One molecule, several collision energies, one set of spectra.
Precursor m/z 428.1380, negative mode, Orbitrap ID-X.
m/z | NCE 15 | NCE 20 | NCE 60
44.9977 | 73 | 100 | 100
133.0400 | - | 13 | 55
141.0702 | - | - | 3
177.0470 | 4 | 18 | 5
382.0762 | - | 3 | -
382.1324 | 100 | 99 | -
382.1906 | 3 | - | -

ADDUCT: [M+HCOO]-
FRAGMENTS: 382.1324 C21H21ClN3O2-; 177.0470 C11H10Cl-; 133.0400 C7H5N2O-
FORMULA: C21H22ClN3O2
SMILES: O=C(NCCn1cc(-c2ccco2)cn1)C1(c2ccc(Cl)cc2)CCCC1
